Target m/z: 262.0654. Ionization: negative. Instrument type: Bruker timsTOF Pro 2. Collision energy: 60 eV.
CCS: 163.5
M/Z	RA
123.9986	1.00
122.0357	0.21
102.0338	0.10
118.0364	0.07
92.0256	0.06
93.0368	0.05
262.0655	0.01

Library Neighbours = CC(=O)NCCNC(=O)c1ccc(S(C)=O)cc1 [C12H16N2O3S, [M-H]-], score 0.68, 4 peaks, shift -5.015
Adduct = [M-H]-
Formula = C12H13N3O2S
Fragments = 122.0357 C5H4N3O-; 102.0338 C7H4N-; 92.0256 C4H2N3-
Smiles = Cc1n[nH]cc1NC(=O)c1ccc(S(C)=O)cc1
